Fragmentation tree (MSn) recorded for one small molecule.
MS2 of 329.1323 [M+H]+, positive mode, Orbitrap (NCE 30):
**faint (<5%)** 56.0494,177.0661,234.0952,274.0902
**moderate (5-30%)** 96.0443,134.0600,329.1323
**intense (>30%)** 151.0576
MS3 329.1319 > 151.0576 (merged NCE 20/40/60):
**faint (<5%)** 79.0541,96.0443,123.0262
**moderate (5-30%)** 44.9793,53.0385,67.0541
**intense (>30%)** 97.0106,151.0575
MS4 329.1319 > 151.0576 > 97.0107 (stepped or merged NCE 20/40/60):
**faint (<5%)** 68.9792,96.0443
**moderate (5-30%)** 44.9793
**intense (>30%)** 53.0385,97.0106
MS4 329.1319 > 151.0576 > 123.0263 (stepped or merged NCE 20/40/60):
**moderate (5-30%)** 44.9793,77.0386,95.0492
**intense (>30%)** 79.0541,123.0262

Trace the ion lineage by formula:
C18H21N2O2S+ -(C9H10N2O2)-> C9H11S+ -(C4H6)-> C5H5S+
C18H21N2O2S+ -(C9H10N2O2)-> C9H11S+ -(C2H4)-> C7H7S+
formula	C18H20N2O2S
smiles	O=C(N1CC(Oc2cccnc2)C1)C1(c2cccs2)CCCC1
